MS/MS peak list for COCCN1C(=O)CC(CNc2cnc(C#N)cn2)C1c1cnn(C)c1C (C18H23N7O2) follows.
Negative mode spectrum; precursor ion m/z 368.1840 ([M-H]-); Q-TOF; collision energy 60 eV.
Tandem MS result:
65.0159/0.063, 92.0259/0.326 C4H2N3-, 104.0255/0.025 C5H2N3-, 117.0209/0.060 C5HN4-, 119.0370/1.000 C5H3N4-
